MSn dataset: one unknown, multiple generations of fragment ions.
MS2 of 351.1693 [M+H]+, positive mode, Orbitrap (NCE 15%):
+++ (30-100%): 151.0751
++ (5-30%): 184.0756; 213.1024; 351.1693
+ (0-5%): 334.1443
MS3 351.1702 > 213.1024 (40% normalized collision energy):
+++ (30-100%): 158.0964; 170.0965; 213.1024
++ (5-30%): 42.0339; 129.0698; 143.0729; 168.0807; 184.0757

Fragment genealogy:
C21H23N2O3+ -(C8H10O2)-> C13H13N2O+
Formula	C21H22N2O3
Smiles	COc1ccc(OC)c(CNC(=O)c2cc(-c3ccccc3)cn2C)c1
Name	N-[(2,5-DIMETHOXYPHENYL)METHYL]-1-METHYL-4-PHENYL-1H-PYRROLE-2-CARBOXAMIDE
